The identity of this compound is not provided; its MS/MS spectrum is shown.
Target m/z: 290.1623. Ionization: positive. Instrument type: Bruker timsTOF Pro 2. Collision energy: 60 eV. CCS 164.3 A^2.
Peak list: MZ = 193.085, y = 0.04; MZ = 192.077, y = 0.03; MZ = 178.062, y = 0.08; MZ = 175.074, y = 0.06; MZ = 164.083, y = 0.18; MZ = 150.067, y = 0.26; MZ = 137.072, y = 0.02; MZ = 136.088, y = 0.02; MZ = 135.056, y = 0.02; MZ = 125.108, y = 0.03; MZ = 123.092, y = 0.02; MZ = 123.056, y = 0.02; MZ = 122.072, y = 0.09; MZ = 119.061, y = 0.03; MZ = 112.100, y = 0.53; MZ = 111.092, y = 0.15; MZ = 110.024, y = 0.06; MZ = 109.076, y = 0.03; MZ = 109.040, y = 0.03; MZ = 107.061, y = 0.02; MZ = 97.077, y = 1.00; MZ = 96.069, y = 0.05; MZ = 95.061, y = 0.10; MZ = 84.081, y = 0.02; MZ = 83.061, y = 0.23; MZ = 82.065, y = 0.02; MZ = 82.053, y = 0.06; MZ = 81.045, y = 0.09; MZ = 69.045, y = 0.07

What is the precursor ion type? [M+H]+. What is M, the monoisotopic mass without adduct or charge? 289.1539. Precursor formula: C14H20N5O2+. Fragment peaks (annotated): 164.083 C8H10N3O+; 150.067 C7H8N3O+; 112.100 C6H12N2+; 111.092 C6H11N2+; 97.077 C5H9N2+; 95.061 C5H7N2+; 83.061 C4H7N2+; 81.045 C4H5N2+. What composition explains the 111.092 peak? C6H11N2+. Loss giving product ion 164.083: C6H10N2O. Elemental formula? C14H19N5O2. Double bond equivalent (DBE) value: 8. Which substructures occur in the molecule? amide; tertiary amine; piperazine; imidazole. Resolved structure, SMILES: CCN1CCN(C(=O)c2cc(C)on2)CC1c1ncc[nH]1.
